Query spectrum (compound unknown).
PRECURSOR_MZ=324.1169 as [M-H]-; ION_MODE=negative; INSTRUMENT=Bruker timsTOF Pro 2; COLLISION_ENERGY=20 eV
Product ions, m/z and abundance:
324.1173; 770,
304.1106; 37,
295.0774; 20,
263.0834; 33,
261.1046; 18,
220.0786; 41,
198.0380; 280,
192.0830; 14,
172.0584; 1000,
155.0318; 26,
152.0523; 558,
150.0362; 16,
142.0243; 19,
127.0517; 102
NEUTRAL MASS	325.1238
PRECURSOR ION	C15H16F2N3O3-
FRAGMENTS	198.0380 C9H6F2NO2-; 172.0584 C8H8F2NO-; 127.0517 C5H7N2O2-
FORMULA	C15H17F2N3O3
RDBE	8
GROUPS	phenol, urea, benzene ring, aryl fluoride
SMILES	CCc1onc(C)c1NC(=O)NCCc1c(F)cc(O)cc1F
NAME	1-[2-(2,6-difluoro-4-hydroxyphenyl)ethyl]-3-(5-ethyl-3-methyl-1,2-oxazol-4-yl)urea
